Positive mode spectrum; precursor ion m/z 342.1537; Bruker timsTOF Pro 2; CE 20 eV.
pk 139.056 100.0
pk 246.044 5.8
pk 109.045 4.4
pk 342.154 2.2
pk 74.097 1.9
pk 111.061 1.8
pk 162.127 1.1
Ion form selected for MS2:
[M+H]+
Formula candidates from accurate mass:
C17H24FNO3S (+1.0 ppm), C14H25F2NO4S (-2.4 ppm), C14H28FNO3S2 (-8.9 ppm); 44 CHNOPSFCl formulas within 10 ppm
Chemical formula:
C17H24FNO3S
Key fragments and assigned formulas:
139.056 C8H8FO+; 109.045 C7H6F+
Which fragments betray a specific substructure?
109.045 = fluorobenzyl
Identify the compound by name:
2-[(5-fluoro-2-methoxyphenyl)methanesulfinyl]-N-(4-methylcyclohexyl)acetamide
Connectivity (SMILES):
COc1ccc(F)cc1CS(=O)CC(=O)NC1CCC(C)CC1
